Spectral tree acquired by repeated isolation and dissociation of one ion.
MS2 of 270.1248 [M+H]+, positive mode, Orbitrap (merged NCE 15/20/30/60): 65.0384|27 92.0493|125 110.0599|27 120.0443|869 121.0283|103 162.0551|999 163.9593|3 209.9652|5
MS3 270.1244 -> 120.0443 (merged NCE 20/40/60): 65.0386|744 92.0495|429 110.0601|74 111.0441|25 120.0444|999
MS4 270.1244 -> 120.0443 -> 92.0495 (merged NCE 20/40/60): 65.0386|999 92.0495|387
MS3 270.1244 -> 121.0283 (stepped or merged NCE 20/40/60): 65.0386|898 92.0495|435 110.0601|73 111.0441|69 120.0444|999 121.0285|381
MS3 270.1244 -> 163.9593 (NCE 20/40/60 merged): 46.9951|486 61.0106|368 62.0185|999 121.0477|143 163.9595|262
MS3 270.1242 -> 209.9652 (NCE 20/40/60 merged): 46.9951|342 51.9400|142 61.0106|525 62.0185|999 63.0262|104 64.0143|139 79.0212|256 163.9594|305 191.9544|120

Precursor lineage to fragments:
C15H16N3O2+ -(C8H10N2O)-> C7H6NO+ -(CO)-> C6H6N+
formula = C15H15N3O2
name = Tacedinaline
smiles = CC(=O)Nc1ccc(C(=O)Nc2ccccc2N)cc1
